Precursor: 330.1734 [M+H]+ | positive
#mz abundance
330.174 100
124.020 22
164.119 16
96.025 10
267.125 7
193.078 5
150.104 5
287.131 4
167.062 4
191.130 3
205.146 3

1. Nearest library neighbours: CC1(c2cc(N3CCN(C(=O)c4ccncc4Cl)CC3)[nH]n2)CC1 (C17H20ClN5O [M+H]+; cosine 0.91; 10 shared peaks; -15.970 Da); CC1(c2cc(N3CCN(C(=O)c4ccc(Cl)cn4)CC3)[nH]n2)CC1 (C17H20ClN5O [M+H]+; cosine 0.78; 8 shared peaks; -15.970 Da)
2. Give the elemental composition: C17H20FN5O
3. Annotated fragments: 267.125 C15H15N4O+; 124.020 C6H3FNO+; 96.025 C5H3FN+
4. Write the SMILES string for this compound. CC1(c2cc(N3CCN(C(=O)c4ccncc4F)CC3)[nH]n2)CC1
5. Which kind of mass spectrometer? Bruker timsTOF Pro 2
6. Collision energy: 20/40/60 eV combined
7. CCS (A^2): 179.5
